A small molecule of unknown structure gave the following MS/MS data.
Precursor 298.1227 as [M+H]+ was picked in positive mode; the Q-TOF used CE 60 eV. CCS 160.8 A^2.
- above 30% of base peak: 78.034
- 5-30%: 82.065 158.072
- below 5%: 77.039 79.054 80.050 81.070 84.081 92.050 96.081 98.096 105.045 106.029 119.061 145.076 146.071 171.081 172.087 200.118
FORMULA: C13H19N3O3S
SMILES: CS(=O)(=O)NCC1CCCCN1C(=O)c1ccccn1
